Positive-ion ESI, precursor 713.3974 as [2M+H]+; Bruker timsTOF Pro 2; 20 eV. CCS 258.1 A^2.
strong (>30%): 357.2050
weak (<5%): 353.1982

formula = C18H24N6O2
precursor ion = C36H49N12O4+
rdbe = 10
smiles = Cc1c(NC(=O)C2CCC(=O)N(C3CC3)C2c2nccn2C)cnn1C
